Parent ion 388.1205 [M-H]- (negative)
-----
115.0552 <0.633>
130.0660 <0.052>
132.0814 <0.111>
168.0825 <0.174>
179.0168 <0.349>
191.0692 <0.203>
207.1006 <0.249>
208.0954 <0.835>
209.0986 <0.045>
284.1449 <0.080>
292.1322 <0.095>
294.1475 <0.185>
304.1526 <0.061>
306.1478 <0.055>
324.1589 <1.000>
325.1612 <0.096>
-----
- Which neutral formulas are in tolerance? C16H16F5N5O (+0.7 ppm), C18H22F3NO3S (+1.4 ppm), C15H27Cl2F2N3S (+1.8 ppm), C15H21ClFN5O4 (+3.0 ppm), C14H25ClFNO8 (+6.4 ppm); 119 CHNOPSFCl formulas within 10 ppm
- What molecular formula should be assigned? C18H22F3NO3S
- Precursor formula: C18H21F3NO3S-
- Connectivity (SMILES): c1cccc2c1CS(=O)(=O)CC2NC(=O)CC1CCC(C(F)(F)F)CC1
- Library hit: N-(2,2-dioxo-3,4-dihydro-1H-2lambda6-benzothiopyran-4-yl)-2-[4-(trifluoromethyl)cyclohexyl]acetamide
- Instrument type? Bruker timsTOF Pro 2
- Energy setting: 40 eV
- CCS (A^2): 190.1
